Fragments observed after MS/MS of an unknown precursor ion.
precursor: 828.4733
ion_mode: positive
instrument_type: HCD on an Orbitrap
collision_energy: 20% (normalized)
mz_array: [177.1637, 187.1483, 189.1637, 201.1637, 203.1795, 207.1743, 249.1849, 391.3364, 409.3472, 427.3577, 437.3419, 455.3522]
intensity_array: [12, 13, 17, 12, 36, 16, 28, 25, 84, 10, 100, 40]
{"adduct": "[M+NH4]+", "formula": "C42H66O15", "groups": "carboxylic acid; ester; alcohol; glycoside", "smiles": "C1CC2(C)C(=CCC3C4(C)CC(O)C(OC5OC(C(=O)O)C(O)C(O)C5O)C(C)(C)C4CCC32C)C2CC(C)(C)CCC12C(=O)OC1OC(CO)C(O)C(O)C1O", "reported_from": "Galium rivale"}
